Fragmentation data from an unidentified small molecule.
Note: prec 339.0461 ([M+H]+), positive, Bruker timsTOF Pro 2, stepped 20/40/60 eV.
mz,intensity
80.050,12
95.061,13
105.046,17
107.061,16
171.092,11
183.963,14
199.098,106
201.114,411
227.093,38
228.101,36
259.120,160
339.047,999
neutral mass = 338.0378
fragments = 259.120 C13H15N4O2+, 228.101 C12H12N4O+, 227.093 C12H11N4O+, 201.114 C11H13N4+, 199.098 C11H11N4+
neutral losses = BrH (hydrogen bromide) to 259.120
formula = C13H15BrN4O2
rdbe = 8
smiles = COC(=O)C1CCc2nnc(-c3cc(Br)cn3C)n2C1
